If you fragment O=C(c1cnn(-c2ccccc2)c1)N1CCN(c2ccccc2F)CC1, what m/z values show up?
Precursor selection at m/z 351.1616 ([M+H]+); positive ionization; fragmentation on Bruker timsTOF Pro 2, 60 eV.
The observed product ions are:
77.0389 : 25 C6H5+, 89.0388 : 15 C7H5+, 102.0343 : 7 C7H4N+, 104.0496 : 15 C7H6N+, 115.0546 : 10 C9H7+, 116.0499 : 56 C8H6N+, 117.0453 : 4, 119.0606 : 3, 128.0499 : 7 C9H6N+, 129.0449 : 11 C8H5N2+, 130.0296 : 2, 142.0529 : 8 C9H6N2+, 143.0607 : 13 C9H7N2+, 144.0449 : 15, 145.0400 : 8 C8H5N2O+, 153.0454 : 2, 171.0558 : 100 C10H7N2O+
Ion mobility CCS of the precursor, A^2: 190.2
